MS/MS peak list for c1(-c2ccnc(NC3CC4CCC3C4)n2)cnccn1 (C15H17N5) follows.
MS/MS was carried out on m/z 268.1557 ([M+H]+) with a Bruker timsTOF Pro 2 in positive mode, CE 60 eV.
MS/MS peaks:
67.055=0.06 C5H7+
69.045=0.03
77.039=0.23 C6H5+
78.034=0.05
79.029=0.14 C4H3N2+
79.054=0.10 C6H7+
80.063=0.06 C6H8+
91.055=0.13 C7H7+
93.070=0.26 C7H9+
95.086=0.57 C7H11+
105.045=0.53 C6H5N2+
106.041=0.24 C5H4N3+
120.056=0.04 C6H6N3+
130.040=0.08
132.056=0.46
133.064=1.00
145.051=0.03
147.067=0.10
157.051=0.28 C8H5N4+
174.078=0.78 C8H8N5+
